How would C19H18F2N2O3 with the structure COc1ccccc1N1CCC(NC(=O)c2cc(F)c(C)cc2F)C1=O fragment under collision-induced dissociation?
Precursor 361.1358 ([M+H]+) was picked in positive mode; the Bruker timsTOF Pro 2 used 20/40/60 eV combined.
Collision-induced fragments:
(101.020,0.051); (120.045,0.204) (C7H6NO+); (121.053,0.217) (C7H7NO+); (127.036,0.343) (C7H5F2+); (130.066,0.141) (C9H8N+); (136.076,0.318); (146.061,0.044); (147.068,0.112) (C9H9NO+); (155.031,1.000) (C8H5F2O+); (162.056,0.050);
(162.092,0.401); (190.087,0.618); (343.125,0.162) (C19H17F2N2O2+); (361.136,0.778) (C19H19F2N2O3+)
Collision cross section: 183.0
